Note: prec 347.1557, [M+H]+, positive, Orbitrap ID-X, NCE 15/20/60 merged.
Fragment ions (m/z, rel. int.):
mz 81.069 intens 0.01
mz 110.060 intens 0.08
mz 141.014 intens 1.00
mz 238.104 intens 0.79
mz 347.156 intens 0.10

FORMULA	C19H20F2N2O2
GROUPS	amide, benzene ring, pyridine, piperidine, aryl fluoride
SMILES	Cc1cccnc1OCC1CCN(C(=O)c2c(F)cccc2F)CC1
